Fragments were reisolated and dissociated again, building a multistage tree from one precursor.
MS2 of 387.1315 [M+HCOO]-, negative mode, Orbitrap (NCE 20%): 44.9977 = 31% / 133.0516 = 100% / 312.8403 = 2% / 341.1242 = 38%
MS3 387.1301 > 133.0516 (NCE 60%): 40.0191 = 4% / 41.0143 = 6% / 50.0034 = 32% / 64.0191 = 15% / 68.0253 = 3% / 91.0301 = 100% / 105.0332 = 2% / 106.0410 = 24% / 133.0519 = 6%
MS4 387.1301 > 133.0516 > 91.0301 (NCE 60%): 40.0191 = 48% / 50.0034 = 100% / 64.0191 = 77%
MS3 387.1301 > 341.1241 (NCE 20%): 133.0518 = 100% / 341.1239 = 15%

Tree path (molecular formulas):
C18H19N4O6- -(C12H14O6)-> C6H5N4- -(CH2N2)-> C5H3N2-
C18H19N4O6- -(CH2O2)-> C17H17N4O4-
Question: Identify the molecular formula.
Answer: C17H18N4O4
Question: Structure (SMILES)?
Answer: Nc1ncnc2c1ccn2C1OC(C(O)c2ccccc2)C(O)C1O
